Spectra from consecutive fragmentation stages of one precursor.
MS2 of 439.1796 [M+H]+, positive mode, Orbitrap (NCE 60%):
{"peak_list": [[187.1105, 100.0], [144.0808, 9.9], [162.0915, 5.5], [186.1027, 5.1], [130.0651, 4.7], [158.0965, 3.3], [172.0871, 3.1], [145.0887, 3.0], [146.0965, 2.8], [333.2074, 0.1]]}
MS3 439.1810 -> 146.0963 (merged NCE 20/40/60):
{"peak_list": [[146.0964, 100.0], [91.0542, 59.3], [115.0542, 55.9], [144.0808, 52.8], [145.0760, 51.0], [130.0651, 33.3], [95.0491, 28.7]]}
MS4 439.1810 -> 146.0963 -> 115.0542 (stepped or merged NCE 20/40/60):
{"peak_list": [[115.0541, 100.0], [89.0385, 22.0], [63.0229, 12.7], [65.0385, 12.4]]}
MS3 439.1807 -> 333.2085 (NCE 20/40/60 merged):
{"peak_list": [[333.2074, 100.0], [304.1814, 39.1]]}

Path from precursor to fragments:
C23H27N4O3S+ -(C13H15N3O3S)-> C10H12N+ -(CH5N)-> C9H7+
{"formula": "C23H26N4O3S", "smiles": "N1(C(C)=O)CCc2ccc(S(=O)(=O)Nc3cc(-c4cc(C)cc(C)c4)[nH]n3)cc2CC1"}
